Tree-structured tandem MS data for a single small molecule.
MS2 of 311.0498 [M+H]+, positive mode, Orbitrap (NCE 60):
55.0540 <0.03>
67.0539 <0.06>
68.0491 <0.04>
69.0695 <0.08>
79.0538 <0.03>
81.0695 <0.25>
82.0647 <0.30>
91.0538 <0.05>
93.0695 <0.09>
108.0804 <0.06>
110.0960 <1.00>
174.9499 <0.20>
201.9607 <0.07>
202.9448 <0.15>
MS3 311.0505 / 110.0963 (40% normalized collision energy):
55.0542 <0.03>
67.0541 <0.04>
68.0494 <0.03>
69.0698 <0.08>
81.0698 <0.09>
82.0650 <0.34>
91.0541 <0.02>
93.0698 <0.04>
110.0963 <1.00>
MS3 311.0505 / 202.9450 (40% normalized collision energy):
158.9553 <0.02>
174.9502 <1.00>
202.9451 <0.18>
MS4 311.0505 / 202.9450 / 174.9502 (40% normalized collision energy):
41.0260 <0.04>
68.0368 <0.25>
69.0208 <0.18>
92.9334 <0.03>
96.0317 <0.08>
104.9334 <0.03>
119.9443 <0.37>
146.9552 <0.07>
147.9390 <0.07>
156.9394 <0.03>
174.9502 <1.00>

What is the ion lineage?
C12H16BrN4O+, minus C5H4BrN3O gives C7H12N+
What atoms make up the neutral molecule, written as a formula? C12H15BrN4O
SMILES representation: C12CCCC1(NC(=O)c1ncc(Br)cn1)CCN2
